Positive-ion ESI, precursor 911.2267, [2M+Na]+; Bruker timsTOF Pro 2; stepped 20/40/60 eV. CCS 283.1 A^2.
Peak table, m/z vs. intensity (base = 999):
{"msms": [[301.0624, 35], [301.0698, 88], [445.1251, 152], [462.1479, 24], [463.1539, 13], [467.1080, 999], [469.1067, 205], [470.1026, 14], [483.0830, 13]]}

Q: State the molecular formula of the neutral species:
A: C22H24N2O4S2
Q: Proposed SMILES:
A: O(CCNC(=O)Cc1ccc(S(=O)(=O)N2CCCC2)s1)c1ccc2ccccc2c1
